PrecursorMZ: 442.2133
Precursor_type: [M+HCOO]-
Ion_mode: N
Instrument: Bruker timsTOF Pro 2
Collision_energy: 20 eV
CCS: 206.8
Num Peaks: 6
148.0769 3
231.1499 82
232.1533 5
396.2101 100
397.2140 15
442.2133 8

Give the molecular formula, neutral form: C23H28FN3O2
Precursor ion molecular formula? C24H29FN3O4-
Losses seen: CH2O2 (formic acid from the adduct) to 396.2101
rdbe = 11
Annotation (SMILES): O=C(CCc1ccccc1)N1CCCN(C(=O)NCCc2ccc(F)cc2)CC1
